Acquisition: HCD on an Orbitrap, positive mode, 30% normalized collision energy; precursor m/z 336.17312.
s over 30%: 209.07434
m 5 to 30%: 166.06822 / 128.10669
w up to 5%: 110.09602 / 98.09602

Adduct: [M+H]+
Precursor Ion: C17H26N3O2S+
Fragments: 209.07434 C10H13N2OS+; 166.06822 C9H12NS+; 128.10669 C7H14NO+
Formula: C17H25N3O2S
Groups: urea, piperidine, thiazole
Smiles: O=C(NCCc1nc2c(s1)CCCC2)N1CCC2(CCO2)CC1
